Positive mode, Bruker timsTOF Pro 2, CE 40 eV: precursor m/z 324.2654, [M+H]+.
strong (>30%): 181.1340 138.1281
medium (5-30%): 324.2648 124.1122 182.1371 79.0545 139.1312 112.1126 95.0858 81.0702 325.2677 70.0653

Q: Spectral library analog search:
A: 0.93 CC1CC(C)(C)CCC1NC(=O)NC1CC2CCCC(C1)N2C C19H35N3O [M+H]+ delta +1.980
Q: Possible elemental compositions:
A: C11H33N9S (+0.5 ppm), C18H33N3O2 (+2.6 ppm), C11H30FN9O (+7.4 ppm), C13H31F2N7 (-8.6 ppm); 7 CHNOPSFCl formulas within 10 ppm
Q: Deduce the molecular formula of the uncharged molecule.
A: C18H33N3O2
Q: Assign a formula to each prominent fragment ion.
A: 181.1340 C10H17N2O+, 138.1281 C9H16N+, 124.1122 C8H14N+
Q: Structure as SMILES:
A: COC1(C)CC(NC(=O)NC2CC3CCCC(C2)N3C)C1(C)C
